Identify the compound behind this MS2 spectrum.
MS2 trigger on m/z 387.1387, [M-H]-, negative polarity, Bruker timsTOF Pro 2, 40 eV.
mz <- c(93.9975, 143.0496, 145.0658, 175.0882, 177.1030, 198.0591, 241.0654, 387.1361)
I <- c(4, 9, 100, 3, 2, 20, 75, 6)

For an [M-H]- ion, the uncharged species has mass 387.1387 + 1.0073 = 388.1460 Da.
My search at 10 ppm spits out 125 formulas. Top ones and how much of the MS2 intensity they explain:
C18H18F2N6O2 +0.1 ppm, 100%
C20H24N2O4S +0.8 ppm, 100%
C13H24N8O2S2 -1.0 ppm, 100%
Equal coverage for C20H24N2O4S and C18H18F2N6O2 in the MS/MS; the formula we report is C20H24N2O4S (+0.8 ppm, RDBE 10).
Here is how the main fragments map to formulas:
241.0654 C10H13N2O3S-, loss of C10H10O
198.0591 C9H12NO2S-, loss of C11H11NO2
145.0658 C10H9O-, loss of C10H14N2O3S
93.9975 CH4NO2S-, loss of C19H19NO2
Spectrum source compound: CNS(=O)(=O)c1cc(C(=O)NC2CCCc3c(O)cccc32)cc(C)c1C, C20H24N2O4S.
WARNING: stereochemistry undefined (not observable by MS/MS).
